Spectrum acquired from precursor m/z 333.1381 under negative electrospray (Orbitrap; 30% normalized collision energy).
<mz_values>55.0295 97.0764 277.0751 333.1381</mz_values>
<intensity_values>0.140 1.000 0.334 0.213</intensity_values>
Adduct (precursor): [M-H]-. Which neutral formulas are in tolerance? C14H24FN2O4P (-1.2 ppm), C15H24ClFN2O3 (-1.7 ppm), C16H22N4O2S (-2.9 ppm), C13H24Cl2N6 (+4.3 ppm), C11H25F2N2O5P (-4.6 ppm); 28 CHNOPSFCl formulas within 5 ppm. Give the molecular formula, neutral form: C16H22N4O2S. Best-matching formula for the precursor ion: C16H21N4O2S-. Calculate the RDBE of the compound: 8. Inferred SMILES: CCCCn1c(CNC(=O)c2ccc(OC)cc2)nnc1SC.
